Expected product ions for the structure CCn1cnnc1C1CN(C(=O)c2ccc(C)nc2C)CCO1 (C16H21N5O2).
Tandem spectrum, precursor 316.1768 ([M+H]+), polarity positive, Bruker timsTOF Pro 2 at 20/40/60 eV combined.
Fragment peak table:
77.039, 21 C6H5+; 79.055, 23; 106.066, 93 C7H8N+; 134.061, 100 C8H8NO+; 183.124, 4 C8H15N4O+; 316.177, 87 C16H22N5O2+
Ion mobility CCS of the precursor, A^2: 170.1
